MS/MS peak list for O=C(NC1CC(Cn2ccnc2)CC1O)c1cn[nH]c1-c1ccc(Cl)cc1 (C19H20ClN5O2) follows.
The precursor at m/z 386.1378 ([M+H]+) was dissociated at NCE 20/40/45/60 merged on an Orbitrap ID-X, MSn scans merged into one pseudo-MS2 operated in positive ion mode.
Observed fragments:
386.1371 17
318.1004 7
222.0428 8
205.0163 100
178.0054 30
150.0104 17
149.0152 5
142.0525 3
139.0057 9
138.0104 4
129.0101 11
122.9995 11
114.0911 3
97.0647 4
96.0807 28
81.0572 9
80.0494 7
79.0541 4
69.0444 9
